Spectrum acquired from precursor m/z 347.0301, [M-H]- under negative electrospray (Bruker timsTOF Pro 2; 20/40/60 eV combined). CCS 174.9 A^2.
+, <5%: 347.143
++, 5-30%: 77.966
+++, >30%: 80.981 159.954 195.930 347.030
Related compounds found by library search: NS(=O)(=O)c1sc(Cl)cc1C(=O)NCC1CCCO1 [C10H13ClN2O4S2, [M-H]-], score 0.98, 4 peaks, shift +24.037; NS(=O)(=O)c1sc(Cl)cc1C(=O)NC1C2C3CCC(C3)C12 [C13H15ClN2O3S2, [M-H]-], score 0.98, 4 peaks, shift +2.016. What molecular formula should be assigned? C13H17ClN2O3S2. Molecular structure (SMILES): NS(=O)(=O)c1sc(Cl)cc1C(=O)NCCC1=CCCCC1.
